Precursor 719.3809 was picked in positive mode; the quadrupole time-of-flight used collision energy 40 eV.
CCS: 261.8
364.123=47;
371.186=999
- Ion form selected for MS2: [2M+Na]+
- Molecular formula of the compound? C18H25FN4O2
- Main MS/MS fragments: 371.186 C18H25FN4NaO2+
